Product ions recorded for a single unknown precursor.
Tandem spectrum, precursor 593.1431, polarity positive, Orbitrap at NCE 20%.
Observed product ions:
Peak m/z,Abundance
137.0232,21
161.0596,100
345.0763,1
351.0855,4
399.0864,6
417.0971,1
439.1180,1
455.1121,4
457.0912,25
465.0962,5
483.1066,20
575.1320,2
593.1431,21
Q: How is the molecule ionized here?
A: [M+H]+
Q: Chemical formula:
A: C34H24O10
Q: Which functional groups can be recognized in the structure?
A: ketone; phenol; benzene ring; furan; epoxide
Q: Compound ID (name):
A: Mulberrofuran q
Q: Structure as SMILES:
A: c1cc(C23Oc4cc(-c5cc6ccc(O)cc6o5)cc(O)c4C4C(=O)C5(C)CC(c6ccc(O)cc6O5)C42O3)c(O)cc1O
